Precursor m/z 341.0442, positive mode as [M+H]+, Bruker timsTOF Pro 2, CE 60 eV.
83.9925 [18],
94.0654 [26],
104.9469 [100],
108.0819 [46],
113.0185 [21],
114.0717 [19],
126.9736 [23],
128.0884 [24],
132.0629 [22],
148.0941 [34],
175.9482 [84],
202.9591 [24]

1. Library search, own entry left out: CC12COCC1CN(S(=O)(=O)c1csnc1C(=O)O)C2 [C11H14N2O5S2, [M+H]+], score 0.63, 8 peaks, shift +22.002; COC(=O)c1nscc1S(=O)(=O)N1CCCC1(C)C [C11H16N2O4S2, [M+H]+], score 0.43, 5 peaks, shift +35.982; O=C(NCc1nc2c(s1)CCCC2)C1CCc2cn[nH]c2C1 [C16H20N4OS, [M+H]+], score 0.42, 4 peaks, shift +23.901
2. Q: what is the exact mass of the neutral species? 340.0363
3. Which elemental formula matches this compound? C11H14F2N2O4S2
4. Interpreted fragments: 148.0941 C7H12F2N+; 132.0629 C6H8F2N+; 128.0884 C7H11FN+; 114.0717 C6H9FN+
5. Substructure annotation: carboxylic acid, sulfonamide, piperidine
6. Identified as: 4-[(4,4-difluoro-3,5-dimethylpiperidin-1-yl)sulfonyl]-1,2-thiazole-3-carboxylic acid
7. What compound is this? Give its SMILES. CC1CN(S(=O)(=O)c2csnc2C(=O)O)CC(C)C1(F)F
